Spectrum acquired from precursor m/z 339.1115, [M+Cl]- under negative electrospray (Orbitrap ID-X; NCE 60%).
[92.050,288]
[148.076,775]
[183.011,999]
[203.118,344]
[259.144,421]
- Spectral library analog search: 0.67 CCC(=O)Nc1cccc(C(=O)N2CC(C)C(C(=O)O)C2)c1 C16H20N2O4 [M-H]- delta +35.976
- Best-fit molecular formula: C16H20N2O4
- Fragmentation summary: 259.144 C15H19N2O2-, 203.118 C12H15N2O-, 148.076 C9H10NO-, 92.050 C6H6N-
- To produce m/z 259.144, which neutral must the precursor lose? CHClO2
- Top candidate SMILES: CCC(=O)Nc1cccc(C(=O)N2CCCC(C(=O)O)C2)c1
- Which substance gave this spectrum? 1-[3-(propionylamino)benzoyl]piperidine-3-carboxylic acid
